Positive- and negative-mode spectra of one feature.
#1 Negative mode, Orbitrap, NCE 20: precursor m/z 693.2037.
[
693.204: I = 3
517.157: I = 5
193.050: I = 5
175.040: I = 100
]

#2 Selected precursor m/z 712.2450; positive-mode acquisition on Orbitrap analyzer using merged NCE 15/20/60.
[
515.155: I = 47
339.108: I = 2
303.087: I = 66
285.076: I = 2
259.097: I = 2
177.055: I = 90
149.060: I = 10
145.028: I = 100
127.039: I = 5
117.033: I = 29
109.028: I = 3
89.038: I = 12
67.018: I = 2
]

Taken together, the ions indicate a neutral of 694.2110 from 693.2037 as [M-H]-; 694.2112 from 712.2450 as [M+NH4]+.
Question: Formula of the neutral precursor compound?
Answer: C32H38O17
Question: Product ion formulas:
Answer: from the [M-H]- precursor, 517.157 C22H29O14-, 193.050 C10H9O4-, 175.040 C10H7O3-
Question: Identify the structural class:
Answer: Hydroxycinnamic acids and derivatives
Question: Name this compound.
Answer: helonioside A
Question: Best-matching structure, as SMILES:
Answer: COc1cc(C=CC(=O)OCC2OC(CO)(OC3OC(CO)C(O)C(O)C3O)C(OC(=O)C=Cc3ccc(O)c(OC)c3)C2O)ccc1O
